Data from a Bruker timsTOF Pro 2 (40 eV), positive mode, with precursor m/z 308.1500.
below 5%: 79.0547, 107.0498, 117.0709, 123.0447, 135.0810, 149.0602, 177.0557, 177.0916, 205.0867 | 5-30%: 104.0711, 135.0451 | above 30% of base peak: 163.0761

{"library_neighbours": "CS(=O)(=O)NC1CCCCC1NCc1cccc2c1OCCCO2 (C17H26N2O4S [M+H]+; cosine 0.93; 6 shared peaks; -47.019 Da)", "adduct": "[M+H]+", "neutral_mass": "307.1420", "formula": "C16H21NO5", "diagnostic_ions": "107.0498 = hydroxybenzyl", "smiles": "CN(CCC(=O)O)C(=O)CCc1ccc2c(c1)OCCCO2", "name": "3-[3-(3,4-dihydro-2H-1,5-benzodioxepin-7-yl)-N-methylpropanamido]propanoic acid"}
